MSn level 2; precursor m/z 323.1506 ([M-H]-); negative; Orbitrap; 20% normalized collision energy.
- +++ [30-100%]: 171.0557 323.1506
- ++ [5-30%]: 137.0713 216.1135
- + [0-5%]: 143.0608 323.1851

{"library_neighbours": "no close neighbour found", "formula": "C18H20N4O2", "precursor_ion": "C18H19N4O2-", "fragments": "216.1135 C12H14N3O-; 171.0557 C10H7N2O-; 137.0713 C7H9N2O-", "name": "3-(1H-1,3-BENZODIAZOL-2-YL)-N-[(2-METHOXYPYRIDIN-3-YL)METHYL]-N-METHYLPROPANAMIDE", "smiles": "c1ccnc(OC)c1CN(C)C(=O)CCc1nc2ccccc2[nH]1"}
